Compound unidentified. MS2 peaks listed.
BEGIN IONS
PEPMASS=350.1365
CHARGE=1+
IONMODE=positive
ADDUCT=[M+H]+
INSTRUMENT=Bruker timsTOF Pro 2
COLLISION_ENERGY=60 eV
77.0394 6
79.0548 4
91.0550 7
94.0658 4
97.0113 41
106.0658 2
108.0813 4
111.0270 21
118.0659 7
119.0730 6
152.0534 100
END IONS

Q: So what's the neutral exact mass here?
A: 349.1283
Q: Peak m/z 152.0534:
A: C8H10NS+
Q: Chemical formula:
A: C17H23N3OS2
Q: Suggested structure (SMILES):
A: c1csc(CN(C)C(=O)CN(C)Cc2nc3c(s2)CCCC3)c1
Q: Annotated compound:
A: N-methyl-2-{methyl[(4,5,6,7-tetrahydro-1,3-benzothiazol-2-yl)methyl]amino}-N-[(thiophen-2-yl)methyl]acetamide
